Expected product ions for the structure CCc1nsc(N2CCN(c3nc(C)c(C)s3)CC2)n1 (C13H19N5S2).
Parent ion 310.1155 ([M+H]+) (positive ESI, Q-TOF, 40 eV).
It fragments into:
- s [30-100%]: 155.0642 [C7H11N2S+], 156.0598 [C6H10N3S+]
- m [5-30%]: 74.0060, 87.0264, 88.0215, 100.0218 [C4H6NS+], 101.0173 [C3H5N2S+], 115.0330 [C4H7N2S+], 127.0329 [C5H7N2S+], 128.0534, 129.0495 [C5H9N2S+], 139.0331 [C6H7N2S+], 141.0483 [C6H9N2S+], 153.0484 [C7H9N2S+], 181.0799 [C9H13N2S+], 182.0774, 223.1013
- w [0-5%]: 114.0375 [C5H8NS+], 238.0466, 310.1153 [C13H20N5S2+]
CCS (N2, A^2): 175.8
